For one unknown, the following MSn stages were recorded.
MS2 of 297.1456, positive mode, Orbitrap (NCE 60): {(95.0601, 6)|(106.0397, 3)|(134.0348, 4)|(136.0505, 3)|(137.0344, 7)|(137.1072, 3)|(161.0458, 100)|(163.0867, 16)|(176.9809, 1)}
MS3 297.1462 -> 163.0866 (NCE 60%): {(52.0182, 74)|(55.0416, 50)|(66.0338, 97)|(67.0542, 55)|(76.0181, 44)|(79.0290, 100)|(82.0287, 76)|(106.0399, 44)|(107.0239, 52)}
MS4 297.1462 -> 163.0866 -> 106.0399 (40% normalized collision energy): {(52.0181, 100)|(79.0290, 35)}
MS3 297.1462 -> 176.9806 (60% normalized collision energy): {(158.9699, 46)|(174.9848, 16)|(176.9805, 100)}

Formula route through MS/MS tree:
C15H17N6O+ -(C6H6N4)-> C9H11N2O+
adduct	[M+H]+
formula	C15H16N6O
smiles	Cn1nc2c(c1C(=O)Nc1ccc3ncnn3c1)CCCC2
